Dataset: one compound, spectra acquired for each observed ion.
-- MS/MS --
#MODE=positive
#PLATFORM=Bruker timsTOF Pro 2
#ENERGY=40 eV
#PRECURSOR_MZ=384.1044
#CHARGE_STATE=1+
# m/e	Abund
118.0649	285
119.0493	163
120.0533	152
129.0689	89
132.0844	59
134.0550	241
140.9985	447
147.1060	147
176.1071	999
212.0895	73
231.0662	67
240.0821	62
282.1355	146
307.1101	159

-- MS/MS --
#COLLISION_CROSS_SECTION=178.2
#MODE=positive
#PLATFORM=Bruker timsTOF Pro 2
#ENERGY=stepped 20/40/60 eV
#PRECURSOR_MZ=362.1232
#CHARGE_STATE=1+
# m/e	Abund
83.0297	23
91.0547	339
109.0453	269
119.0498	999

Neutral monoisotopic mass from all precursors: 361.1152 from 384.1044 as [M+Na]+, 361.1159 from 362.1232 as [M+H]+.
formula	C19H20FNO3S
fragments	from the [M+H]+ precursor, 109.0453 C7H6F+; 91.0547 C7H7+
smiles	c1ccc(F)c(CN(C(=O)c2ccccc2C)C2CCS(=O)(=O)C2)c1
name	N-(1,1-dioxo-1lambda6-thiolan-3-yl)-N-[(2-fluorophenyl)methyl]-2-methylbenzamide
